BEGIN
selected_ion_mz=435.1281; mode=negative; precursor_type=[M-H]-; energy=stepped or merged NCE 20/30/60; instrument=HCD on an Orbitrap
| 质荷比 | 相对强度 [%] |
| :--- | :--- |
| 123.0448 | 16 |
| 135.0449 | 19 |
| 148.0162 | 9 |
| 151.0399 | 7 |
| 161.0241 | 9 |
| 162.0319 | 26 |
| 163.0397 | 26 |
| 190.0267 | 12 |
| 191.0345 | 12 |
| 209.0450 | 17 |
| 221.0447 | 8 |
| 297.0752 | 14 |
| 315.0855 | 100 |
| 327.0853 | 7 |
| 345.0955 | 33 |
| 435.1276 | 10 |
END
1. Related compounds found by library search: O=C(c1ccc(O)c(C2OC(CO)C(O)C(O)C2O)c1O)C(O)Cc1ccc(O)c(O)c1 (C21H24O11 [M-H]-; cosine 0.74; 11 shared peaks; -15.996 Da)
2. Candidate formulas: C21H24O10 (-3.6 ppm), C14H23F2N8O2PS (-3.8 ppm), C18H18F6N4O2 (+4.5 ppm); 128 CHNOPSFCl formulas within 5 ppm
3. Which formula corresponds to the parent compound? C21H24O10
4. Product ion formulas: 345.0955 C18H17O7-, 315.0855 C17H15O6-, 162.0319 C9H6O3-
5. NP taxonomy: Shikimates and Phenylpropanoids; Flavonoids; Chalcones
6. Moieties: ketone; phenol; alcohol; benzene ring
7. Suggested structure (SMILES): O=C(c1ccc(O)c(C2OC(CO)C(O)C(O)C2O)c1O)C(O)Cc1ccc(O)cc1
8. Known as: Coatlin A
9. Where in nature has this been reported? Pterocarpus marsupium, Crotalaria trichotoma
